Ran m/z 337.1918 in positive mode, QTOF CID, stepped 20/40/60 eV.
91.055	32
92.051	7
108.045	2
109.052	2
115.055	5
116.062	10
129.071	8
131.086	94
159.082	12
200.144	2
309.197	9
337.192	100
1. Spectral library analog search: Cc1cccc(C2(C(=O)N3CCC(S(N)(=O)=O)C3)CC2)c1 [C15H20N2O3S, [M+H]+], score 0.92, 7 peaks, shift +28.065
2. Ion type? [M+H]+
3. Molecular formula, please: C21H24N2O2
4. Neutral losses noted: CO (carbon monoxide) to 309.197
5. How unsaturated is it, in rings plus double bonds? 11
6. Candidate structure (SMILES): c1cccc(C)c1C1(C(=O)N2CCC(OCc3ccncc3)C2)CC1
7. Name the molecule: 4-[({1-[1-(2-methylphenyl)cyclopropanecarbonyl]pyrrolidin-3-yl}oxy)methyl]pyridine
